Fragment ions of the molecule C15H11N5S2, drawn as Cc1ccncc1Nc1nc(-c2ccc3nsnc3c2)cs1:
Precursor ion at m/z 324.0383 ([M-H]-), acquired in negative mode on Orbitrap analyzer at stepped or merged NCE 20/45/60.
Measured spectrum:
324.0380=100 "C15H10N5S2-"|132.0562=69|231.9876=26 "C9H4N4S2-"|230.9803=9 "C9H3N4S2-"|290.0500=5|57.9751=4|192.9893=4
